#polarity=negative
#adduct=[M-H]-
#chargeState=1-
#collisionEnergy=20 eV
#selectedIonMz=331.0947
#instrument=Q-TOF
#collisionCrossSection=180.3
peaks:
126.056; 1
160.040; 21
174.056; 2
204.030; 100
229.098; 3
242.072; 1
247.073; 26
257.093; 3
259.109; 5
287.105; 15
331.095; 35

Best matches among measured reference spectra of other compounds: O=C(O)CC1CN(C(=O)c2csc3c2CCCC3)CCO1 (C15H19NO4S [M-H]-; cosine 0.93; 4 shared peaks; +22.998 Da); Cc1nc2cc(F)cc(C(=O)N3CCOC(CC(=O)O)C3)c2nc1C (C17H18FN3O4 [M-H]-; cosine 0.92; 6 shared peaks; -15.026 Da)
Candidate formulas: C9H13F5N6O2 (-0.1 ppm), C11H17ClF4N4O (-2.2 ppm), C16H16N2O6 (+3.4 ppm), C10H18F2N2O8 (-3.4 ppm), C12H20F3O5P (+5.8 ppm); 77 CHNOPSFCl formulas within 10 ppm
Best-fit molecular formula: C16H16N2O6
Which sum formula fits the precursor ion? C16H15N2O6-
Main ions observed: 287.105 C15H15N2O4-, 259.109 C14H15N2O3-, 247.073 C12H11N2O4-, 229.098 C13H13N2O2-, 160.040 C9H6NO2-
DBE: 10
Structural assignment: CN1C(=O)c2ccc(C(=O)N3CCOC(CC(=O)O)C3)cc2C1=O
